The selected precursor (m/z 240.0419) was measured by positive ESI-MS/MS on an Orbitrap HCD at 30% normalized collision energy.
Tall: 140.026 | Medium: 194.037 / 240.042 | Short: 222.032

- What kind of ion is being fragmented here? [M+H]+
- Formulas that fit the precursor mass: C9H12ClF2NS (-0.3 ppm), C11H10ClNO3 (-1.2 ppm), C6H7F2N3O5 (-3.2 ppm), C10H2FN7 (-4.0 ppm); 11 CHNOPSFCl formulas within 5 ppm
- Composition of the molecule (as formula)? C11H10ClNO3
- What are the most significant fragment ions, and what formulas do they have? 194.037 C10H9ClNO+, 140.026 C7H7ClN+
- Loss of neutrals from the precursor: CH2O2 (formic acid (or H2O + CO)) to 194.037
- Groups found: carboxylic acid; lactam; benzene ring; aryl chloride
- Predicted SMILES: O=C(O)C1CC(=O)N(c2ccccc2Cl)C1
